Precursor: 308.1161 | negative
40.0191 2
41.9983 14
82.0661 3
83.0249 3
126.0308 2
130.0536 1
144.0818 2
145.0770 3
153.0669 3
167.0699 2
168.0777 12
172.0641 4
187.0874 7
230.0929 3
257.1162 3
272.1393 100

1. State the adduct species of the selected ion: [M+Cl]-
2. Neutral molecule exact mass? 273.1477
3. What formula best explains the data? C15H19N3O2
4. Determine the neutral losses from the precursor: ClH (hydrogen chloride) to 272.1393
5. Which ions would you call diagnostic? 41.9983 = cyanate
6. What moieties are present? benzene ring, pyrimidine
7. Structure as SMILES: c1(NC(C)c2ccccc2)cc(=O)n(C(C)C)c(=O)[nH]1
8. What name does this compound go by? Mavacamten
9. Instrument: Orbitrap ID-X, MSn scans merged into one pseudo-MS2
10. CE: stepped or merged NCE 15/20/40/60
